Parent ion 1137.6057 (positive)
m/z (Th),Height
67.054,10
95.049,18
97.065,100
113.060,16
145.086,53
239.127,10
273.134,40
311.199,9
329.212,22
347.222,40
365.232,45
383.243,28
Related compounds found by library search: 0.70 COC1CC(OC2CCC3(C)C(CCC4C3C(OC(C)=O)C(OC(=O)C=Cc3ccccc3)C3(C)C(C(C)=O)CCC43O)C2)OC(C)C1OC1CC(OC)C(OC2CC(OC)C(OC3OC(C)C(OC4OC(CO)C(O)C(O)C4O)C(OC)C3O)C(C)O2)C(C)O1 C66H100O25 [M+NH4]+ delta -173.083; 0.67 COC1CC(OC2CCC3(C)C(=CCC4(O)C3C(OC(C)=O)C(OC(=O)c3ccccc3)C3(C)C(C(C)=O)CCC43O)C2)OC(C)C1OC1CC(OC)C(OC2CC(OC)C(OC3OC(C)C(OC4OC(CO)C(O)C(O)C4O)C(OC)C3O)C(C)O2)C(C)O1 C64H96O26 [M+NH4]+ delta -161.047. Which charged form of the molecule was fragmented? [M+H]+. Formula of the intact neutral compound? C55H92O24. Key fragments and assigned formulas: 383.243 C21H35O6+, 365.232 C21H33O5+, 347.222 C21H31O4+, 329.212 C21H29O3+, 239.127 C13H19O4+. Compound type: Steroids and steroid derivatives / Steroidal glycosides. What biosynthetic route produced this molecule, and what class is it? Terpenoids; Steroids; Pregnane steroids. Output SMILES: COC1CC(OC2C(C)OC(OC3C(C)OC(OC4CCC5(C)C(=CCC6(O)C5C(O)C(O)C5(C)C(C(C)O)CCC65O)C4)CC3OC)CC2OC)OC(C)C1OC1OC(C)C(OC2OC(CO)C(O)C(O)C2O)C(OC)C1O. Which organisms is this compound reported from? Hoya carnosa. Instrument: Orbitrap ID-X. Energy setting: stepped or merged NCE 15/20/60.
